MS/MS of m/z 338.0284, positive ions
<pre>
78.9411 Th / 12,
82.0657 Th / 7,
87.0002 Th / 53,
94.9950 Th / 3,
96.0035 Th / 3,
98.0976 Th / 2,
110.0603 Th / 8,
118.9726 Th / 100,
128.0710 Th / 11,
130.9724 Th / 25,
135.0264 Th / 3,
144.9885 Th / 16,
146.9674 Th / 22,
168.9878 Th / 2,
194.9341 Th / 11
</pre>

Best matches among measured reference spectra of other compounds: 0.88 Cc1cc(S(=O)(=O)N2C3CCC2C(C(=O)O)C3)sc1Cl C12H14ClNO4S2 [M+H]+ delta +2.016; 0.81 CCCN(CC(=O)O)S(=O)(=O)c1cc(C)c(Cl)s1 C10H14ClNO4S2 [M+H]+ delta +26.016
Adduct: [M+H]+
Q: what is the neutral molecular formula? C12H16ClNO4S2
Peak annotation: 194.9341 C5H4ClO2S2+; 130.9724 C5H4ClS+; 128.0710 C6H10NO2+; 118.9726 C4H4ClS+; 110.0603 C6H8NO+; 94.9950 C5H3S+; 82.0657 C5H8N+
Suggested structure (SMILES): Cc1cc(S(=O)(=O)N2CC(C(=O)O)CCC2C)sc1Cl
What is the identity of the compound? rac-(3R,6S)-1-[(5-chloro-4-methylthiophen-2-yl)sulfonyl]-6-methylpiperidine-3-carboxylic acid
Which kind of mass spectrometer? Bruker timsTOF Pro 2
Collision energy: 60 eV
Collision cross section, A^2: 166.6
